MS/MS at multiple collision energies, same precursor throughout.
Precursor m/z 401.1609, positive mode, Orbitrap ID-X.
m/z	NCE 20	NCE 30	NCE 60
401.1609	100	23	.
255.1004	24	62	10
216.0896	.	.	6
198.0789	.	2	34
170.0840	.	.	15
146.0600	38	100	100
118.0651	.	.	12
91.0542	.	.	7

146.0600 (C9H8NO+) becomes the base peak at high energy, while 401.1609 (C23H21N4O3+) holds that role at low energy.
{"adduct": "[M+H]+", "formula": "C23H20N4O3", "smiles": "CN1C(=O)C(c2c(-c3ccccc3)[nH]c3c2c(=O)n(C)c(=O)n3C)c2ccccc21"}
